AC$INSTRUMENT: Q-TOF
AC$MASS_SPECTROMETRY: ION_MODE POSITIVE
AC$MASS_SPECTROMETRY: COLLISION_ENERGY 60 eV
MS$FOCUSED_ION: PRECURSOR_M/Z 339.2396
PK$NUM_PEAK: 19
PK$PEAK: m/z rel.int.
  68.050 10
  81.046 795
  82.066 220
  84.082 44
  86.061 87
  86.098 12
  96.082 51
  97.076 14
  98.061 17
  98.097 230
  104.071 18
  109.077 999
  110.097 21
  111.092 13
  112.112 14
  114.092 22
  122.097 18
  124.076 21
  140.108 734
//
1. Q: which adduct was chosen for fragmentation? [M+H]+
2. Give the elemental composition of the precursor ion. C17H31N4O3+
3. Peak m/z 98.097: C6H12N+
4. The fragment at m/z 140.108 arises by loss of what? C9H17N3O2
5. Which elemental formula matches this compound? C17H30N4O3
6. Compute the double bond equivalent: 5
7. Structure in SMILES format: N(C)(C)C(=O)COCC1CN(Cc2nccn2CC)CC(C)(C)O1
8. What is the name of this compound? 2-({4-[(1-ethyl-1H-imidazol-2-yl)methyl]-6,6-dimethylmorpholin-2-yl}methoxy)-N,N-dimethylacetamide
